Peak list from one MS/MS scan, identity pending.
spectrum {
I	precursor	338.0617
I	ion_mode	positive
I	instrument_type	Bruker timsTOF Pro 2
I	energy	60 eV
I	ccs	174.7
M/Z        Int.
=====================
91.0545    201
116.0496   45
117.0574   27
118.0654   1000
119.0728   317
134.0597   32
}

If [M+H]+ is correct, the neutral compound is 338.0617 - 1.0073 = 337.0544 Da.
Taking C16H16ClNO3S from the 101 candidates at 10 ppm (+1.4 ppm error, RDBE 9).
Key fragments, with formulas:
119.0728 C8H9N+, loss of C8H8ClO3S
118.0654 C8H8N+, loss of C8H9ClO3S
116.0496 C8H6N+, loss of C8H11ClO3S
91.0545 C7H7+, loss of C9H10ClNO3S; benzyl/tropylium
For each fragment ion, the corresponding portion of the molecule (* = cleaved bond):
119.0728 *N1CCc2ccccc21
118.0654 *N1CCc2ccccc21
116.0496 *N1CCc2ccccc21
91.0545 *Cc1ccccc1*
Identified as 1-(5-chloro-2-methoxy-4-methylbenzenesulfonyl)-2,3-dihydro-1H-indole (C16H16ClNO3S); SMILES: COc1cc(C)c(Cl)cc1S(=O)(=O)N1CCc2ccccc21
